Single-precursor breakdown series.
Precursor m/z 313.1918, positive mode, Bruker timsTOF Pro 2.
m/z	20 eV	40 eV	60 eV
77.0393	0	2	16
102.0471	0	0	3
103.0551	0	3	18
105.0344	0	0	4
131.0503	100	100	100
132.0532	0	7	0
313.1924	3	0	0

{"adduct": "[M+H]+", "fragments": "131.0503 C9H7O+, 103.0551 C8H7+, 77.0393 C6H5+", "formula": "C19H24N2O2", "name": "N-[(1-benzofuran-2-yl)methyl]-1-cyclopropanecarbonyl-3-methylpiperidin-4-amine", "smiles": "CC1CN(C(=O)C2CC2)CCC1NCc1cc2ccccc2o1"}
